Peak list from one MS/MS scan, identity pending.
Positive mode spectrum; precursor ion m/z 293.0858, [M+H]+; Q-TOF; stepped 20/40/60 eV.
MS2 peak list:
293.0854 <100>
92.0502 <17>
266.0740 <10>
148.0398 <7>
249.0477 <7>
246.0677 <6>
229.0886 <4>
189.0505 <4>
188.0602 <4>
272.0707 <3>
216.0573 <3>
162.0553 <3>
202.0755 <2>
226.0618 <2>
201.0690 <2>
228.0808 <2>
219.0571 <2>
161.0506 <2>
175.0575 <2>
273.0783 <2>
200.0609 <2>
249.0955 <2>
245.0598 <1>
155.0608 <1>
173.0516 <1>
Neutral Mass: 292.0772
Precursor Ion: C13H11F2N4O2+
Fragments: 229.0886 C12H10FN4+; 148.0398 C8H6NO2+
Formula: C13H10F2N4O2
Groups: aniline nitrogen; benzene ring; pyrimidine
Smiles: c1c(Nc2ccc3c(c2)oc(=O)n3C)ncnc1C(F)F
